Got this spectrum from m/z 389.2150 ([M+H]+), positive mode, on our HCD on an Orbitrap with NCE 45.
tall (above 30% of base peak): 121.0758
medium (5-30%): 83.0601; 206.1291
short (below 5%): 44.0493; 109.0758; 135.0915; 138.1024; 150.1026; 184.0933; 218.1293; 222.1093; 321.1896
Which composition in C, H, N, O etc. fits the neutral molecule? C21H26F2N4O
Q: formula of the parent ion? C21H27F2N4O+
Propose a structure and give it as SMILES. Cn1ccnc1C1CN(CCCc2c(F)cccc2F)CC1NC(=O)C1CC1
